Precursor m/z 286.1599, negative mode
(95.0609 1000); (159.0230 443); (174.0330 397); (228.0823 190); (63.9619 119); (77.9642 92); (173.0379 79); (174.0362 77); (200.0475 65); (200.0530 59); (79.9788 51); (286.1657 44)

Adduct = [M-H]-
Neutral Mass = 287.1667
Candidate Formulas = C21H21N (-0.8 ppm), C13H25N3O2S (+1.5 ppm), C10H23F2N3O4 (+5.3 ppm); 12 CHNOPSFCl formulas within 10 ppm
Formula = C13H25N3O2S
Fragments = 228.0823 C9H14N3O2S-, 174.0330 C5H8N3O2S-, 173.0379 C6H9N2O2S-, 159.0230 C5H7N2O2S-, 95.0609 C5H7N2-, 77.9642 NO2S-, 63.9619 O2S-
Smiles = CCCCC(CCC)NS(=O)(=O)c1cn(C)nc1C
Instrument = Bruker timsTOF Pro 2
Collision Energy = 40 eV
Ccs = 169.2
